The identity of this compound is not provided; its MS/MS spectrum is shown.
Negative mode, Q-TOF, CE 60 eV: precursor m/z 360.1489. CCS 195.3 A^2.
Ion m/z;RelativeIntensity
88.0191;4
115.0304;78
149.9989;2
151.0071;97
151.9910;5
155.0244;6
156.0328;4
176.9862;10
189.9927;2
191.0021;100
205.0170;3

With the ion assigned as [M-H]-, the free molecule has mass 360.1489 + 1.0073 = 361.1562.
formula_candidates=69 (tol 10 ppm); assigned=C19H24ClN3O2; error=+1.3 ppm; rdbe=9
Interpreting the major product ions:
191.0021 C9H4ClN2O-, loss of C10H19NO
176.9862 C8H2ClN2O-, loss of C11H21NO
155.0244 C9H3N2O-, loss of C10H20ClNO
151.9910 C7H3ClNO-, loss of C12H20N2O
151.0071 C7H4ClN2-, loss of C12H19NO2
115.0304 C7H3N2-, loss of C12H20ClNO2
88.0191 C6H2N-, loss of C13H21ClN2O2
Assign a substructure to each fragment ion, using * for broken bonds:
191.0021 *CC(=O)Nc1ccc(C#N)c(Cl)c1
176.9862 *C(=O)Nc1ccc(C#N)c(Cl)c1
155.0244 *CC(=O)Nc1ccc(C#N)c(*)c1
151.9910 *C(=O)Nc1ccc(*)c(Cl)c1
Spectrum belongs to N-(3-chloro-4-cyanophenyl)-3-[4-(oxolan-2-yl)piperidin-1-yl]propanamide (C19H24ClN3O2); structure given as N#Cc1ccc(NC(=O)CCN2CCC(C3CCCO3)CC2)cc1Cl.
